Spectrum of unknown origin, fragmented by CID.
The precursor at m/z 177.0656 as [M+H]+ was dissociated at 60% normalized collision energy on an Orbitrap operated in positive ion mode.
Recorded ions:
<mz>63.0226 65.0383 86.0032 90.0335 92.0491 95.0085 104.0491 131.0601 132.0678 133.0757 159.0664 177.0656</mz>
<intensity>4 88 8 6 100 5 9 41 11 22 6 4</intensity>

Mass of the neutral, [M+H]+ basis: 177.0656 - 1.0073 = 176.0583 Da
Considering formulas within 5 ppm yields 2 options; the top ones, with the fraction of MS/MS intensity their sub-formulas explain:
C9H8N2O2 -1.4 ppm, 94%
C4H9ClN6 +3.4 ppm, 0%
For C9H8N2O2, m/z 131.0601 corresponds to C8H7N2+; C4H9ClN6 offers no such fragment.
Fragment-based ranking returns C9H8N2O2; error = -1.4 ppm, RDBE = 7.
Peak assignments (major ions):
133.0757 C8H9N2+, loss of carbon dioxide (CO2)
132.0678 C8H8N2+, loss of CHO2
131.0601 C8H7N2+, loss of formic acid (or H2O + CO) (CH2O2)
The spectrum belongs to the C9H8N2O2 compound Cc1nc2ccc(C(=O)O)cc2[nH]1.
